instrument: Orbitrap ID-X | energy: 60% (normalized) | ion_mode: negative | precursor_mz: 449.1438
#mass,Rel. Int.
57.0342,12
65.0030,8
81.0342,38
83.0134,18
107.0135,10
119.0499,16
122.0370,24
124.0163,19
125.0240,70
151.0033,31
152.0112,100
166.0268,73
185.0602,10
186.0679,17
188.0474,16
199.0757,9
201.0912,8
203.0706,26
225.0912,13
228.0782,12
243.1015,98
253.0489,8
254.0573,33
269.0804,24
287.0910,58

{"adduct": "[M-H]-", "formula": "C22H26O10", "groups": "ketone; phenol; alcohol; methoxy; glycoside; benzene ring", "smiles": "COc1cc(O)c(C(=O)CCc2ccc(O)cc2)c(OC2OC(CO)C(O)C(O)C2O)c1", "name": "Asebotin"}
